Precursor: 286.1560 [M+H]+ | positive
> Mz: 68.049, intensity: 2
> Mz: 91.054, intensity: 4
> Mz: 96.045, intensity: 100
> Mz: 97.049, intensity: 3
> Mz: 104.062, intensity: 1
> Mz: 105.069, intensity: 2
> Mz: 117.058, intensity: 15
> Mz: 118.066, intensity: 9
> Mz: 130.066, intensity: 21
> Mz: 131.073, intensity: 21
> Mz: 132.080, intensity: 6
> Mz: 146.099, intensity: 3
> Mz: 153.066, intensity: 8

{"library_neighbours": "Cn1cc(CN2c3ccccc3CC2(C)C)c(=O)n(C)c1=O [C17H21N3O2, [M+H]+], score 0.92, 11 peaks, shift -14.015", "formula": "C16H19N3O2", "fragments": "131.073 C9H9N+, 130.066 C9H8N+, 117.058 C8H7N+", "smiles": "CC1CN(Cc2cn(C)c(=O)n(C)c2=O)c2ccccc21", "instrument": "Bruker timsTOF Pro 2", "collision_energy": "60 eV", "ccs": "166.8"}
